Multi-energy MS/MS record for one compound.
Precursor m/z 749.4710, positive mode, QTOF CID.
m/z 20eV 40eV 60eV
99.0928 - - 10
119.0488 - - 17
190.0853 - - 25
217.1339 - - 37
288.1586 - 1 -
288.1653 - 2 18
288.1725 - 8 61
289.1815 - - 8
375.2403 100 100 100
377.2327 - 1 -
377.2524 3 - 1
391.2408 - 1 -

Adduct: [2M+H]+
Fragments: 375.2403 C20H31N4O3+, 288.1725 C16H22N3O2+, 217.1339 C13H17N2O+, 190.0853 C11H12NO2+, 119.0488 C8H7O+, 99.0928 C5H11N2+
Formula: C20H30N4O3
Smiles: CN1CCN(Cc2ccc(C(=O)NCCC(=O)N3CCOCC3)cc2)CC1
Name: 4-[(4-methylpiperazin-1-yl)methyl]-N-[3-(morpholin-4-yl)-3-oxopropyl]benzamide
